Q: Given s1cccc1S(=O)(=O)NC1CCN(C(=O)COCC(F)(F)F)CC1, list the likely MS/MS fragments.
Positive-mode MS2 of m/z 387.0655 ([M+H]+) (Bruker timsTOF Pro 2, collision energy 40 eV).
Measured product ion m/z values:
| m/z | rel. int. | ion |
|---|---|---|
| 67.055 | 2 | C5H7+ |
| 82.065 | 9 | C5H8N+ |
| 84.081 | 100 | C5H10N+ |
| 96.081 | 27 | C6H10N+ |
| 98.097 | 7 | C6H12N+ |
| 113.022 | 59 | C3H4F3O+ |
| 142.048 | 12 | C4H7F3NO+ |
| 146.958 | 10 |  |
| 170.043 | 17 |  |
| 196.095 | 58 | C8H13F3NO+ |
| 224.090 | 29 |  |
CCS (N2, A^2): 178.4
